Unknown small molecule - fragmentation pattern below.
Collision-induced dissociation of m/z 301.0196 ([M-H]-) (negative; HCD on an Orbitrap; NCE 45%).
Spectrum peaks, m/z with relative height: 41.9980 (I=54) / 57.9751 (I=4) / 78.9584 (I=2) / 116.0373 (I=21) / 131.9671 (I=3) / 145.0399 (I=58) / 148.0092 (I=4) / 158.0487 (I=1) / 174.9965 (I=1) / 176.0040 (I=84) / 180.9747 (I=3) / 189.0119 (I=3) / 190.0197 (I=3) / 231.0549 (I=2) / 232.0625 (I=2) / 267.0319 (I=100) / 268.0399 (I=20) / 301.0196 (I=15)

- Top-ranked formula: C15H11ClN2OS
- Groups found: thioether; benzene ring; pyrimidine; aryl chloride
- SMILES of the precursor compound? O=c1nc(SCc2cccc(Cl)c2)[nH]c2ccccc12
